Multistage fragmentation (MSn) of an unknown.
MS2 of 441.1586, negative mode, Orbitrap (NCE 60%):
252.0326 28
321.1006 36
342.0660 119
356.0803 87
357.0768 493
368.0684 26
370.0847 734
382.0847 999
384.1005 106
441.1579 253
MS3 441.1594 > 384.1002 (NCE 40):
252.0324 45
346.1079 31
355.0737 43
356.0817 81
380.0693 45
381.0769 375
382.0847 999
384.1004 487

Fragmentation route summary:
C25H22ClN6- -(C3H7N)-> C22H15ClN5-
Question: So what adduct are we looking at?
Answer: [M-H]-
Question: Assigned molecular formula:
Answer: C25H23ClN6
Question: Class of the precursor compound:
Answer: Phenylbenzimidazoles
Question: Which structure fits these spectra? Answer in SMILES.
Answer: CN1CCN(c2ccc3nc(-c4ccc5nc(-c6ccc(Cl)cc6)[nH]c5c4)[nH]c3c2)CC1
